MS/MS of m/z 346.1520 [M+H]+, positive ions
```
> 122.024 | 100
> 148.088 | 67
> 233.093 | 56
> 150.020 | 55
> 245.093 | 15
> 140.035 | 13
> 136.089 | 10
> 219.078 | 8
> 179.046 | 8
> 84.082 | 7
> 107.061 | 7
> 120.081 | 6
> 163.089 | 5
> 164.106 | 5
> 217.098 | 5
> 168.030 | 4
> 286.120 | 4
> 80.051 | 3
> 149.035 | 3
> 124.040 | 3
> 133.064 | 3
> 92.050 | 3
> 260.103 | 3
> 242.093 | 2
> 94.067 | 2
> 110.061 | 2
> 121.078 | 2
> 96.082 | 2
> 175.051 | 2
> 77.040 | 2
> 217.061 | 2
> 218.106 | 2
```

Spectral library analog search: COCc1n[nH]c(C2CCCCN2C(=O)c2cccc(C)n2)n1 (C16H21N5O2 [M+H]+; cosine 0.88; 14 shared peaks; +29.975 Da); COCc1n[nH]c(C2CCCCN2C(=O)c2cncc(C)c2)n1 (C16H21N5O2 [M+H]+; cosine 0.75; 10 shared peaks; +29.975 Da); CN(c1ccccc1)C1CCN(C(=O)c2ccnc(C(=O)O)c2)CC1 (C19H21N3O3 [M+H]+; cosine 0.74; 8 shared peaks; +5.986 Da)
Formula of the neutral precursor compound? C16H19N5O4
Precursor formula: C16H20N5O4+
Annotate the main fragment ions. 233.093 C12H13N2O3+, 148.088 C8H10N3+, 122.024 C6H4NO2+
What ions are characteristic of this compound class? 84.082 = tetrahydropyridinium (piperidine type)
Annotation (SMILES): COCc1nc(C2CCCCN2C(=O)c2ccc(C(=O)O)cn2)n[nH]1
Instrument: Bruker timsTOF Pro 2
Energy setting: 40 eV
Collision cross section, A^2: 182.6
